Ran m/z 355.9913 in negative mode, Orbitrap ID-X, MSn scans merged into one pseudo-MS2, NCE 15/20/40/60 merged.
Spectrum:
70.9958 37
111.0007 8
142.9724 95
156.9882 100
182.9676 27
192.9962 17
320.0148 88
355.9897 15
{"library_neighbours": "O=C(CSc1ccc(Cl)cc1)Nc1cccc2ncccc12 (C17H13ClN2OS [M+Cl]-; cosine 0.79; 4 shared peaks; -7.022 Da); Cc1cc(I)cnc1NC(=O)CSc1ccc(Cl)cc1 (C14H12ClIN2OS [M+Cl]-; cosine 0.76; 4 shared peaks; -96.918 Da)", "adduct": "[M+Cl]-", "formula": "C15H12ClNO3S", "rdbe": "10", "smiles": "O=C(CSc1ccc(Cl)cc1)Nc1ccc2c(c1)OCO2", "name": "N-(1,3-benzodioxol-5-yl)-2-[(4-chlorophenyl)sulfanyl]acetamide"}
